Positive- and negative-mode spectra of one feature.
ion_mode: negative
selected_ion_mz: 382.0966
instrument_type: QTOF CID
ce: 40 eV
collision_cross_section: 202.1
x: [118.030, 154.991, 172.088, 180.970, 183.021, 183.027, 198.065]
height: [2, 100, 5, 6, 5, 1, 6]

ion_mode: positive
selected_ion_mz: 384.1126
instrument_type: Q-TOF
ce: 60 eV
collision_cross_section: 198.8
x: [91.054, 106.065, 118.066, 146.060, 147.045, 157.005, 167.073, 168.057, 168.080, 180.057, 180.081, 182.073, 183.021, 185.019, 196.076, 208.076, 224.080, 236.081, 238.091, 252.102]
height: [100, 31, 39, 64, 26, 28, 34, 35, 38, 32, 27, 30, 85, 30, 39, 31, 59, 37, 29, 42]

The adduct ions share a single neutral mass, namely 383.1039 from 382.0966 as [M-H]-, 383.1053 from 384.1126 as [M+H]+.
FORMULA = C20H18ClN3O3
FRAGMENTS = from the [M-H]- precursor, 183.021 C9H8ClO2-; 180.970 C8H2ClO3-; 172.088 C10H10N3-; 154.991 C7H4ClO2-
SMILES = O=C(Cc1cc(Cl)c2c(c1)OCCO2)Nc1cccc(Cn2ccnc2)c1
